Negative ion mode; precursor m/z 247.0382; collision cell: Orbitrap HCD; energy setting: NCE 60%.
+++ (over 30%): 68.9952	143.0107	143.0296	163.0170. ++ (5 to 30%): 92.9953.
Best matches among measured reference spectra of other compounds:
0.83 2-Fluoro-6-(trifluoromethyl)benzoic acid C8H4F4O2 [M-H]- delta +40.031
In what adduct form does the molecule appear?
[M-H]-
Exact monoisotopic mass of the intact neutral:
248.0460
Candidate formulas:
C9H5FN6O2 (-1.3 ppm), C11H8F4O2 (-2.3 ppm), C14H7F3O (+2.3 ppm), C8H9FN2O6 (+4.1 ppm); 19 CHNOPSFCl formulas within 5 ppm
Elemental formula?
C11H8F4O2
Which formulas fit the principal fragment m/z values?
163.0170 C7H3F4-, 143.0296 C10H4F-, 143.0107 C7H2F3-, 68.9952 CF3-
Functional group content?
carboxylic acid; benzene ring; trifluoromethyl; aryl fluoride
In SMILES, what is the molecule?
O=C(O)C1(c2cc(F)cc(C(F)(F)F)c2)CC1
